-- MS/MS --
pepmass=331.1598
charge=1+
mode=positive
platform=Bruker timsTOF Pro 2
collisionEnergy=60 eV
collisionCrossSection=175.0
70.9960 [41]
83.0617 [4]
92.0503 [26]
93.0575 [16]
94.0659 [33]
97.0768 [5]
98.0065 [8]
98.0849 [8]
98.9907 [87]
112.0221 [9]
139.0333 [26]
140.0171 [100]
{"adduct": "[M+H]+", "fragments": "140.0171 C6H6NOS+; 94.0659 C6H8N+; 92.0503 C6H6N+", "formula": "C17H22N4OS", "rdbe": "9", "smiles": "Cc1nc(C(=O)N2CCN(Cc3cccnc3)CC2C)c(C)s1"}
